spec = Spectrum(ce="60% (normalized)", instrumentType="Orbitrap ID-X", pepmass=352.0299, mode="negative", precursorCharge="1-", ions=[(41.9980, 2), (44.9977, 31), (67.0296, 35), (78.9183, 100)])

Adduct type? [M+HCOO]-
Determine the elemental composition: C13H14BrN3O
Which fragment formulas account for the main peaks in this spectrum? 78.9183 Br-, 67.0296 C3H3N2-
What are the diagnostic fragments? 78.9183 = bromide, 41.9980 = cyanate
Assigned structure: c1c(Br)cccc1C(=O)NCCCn1ccnc1
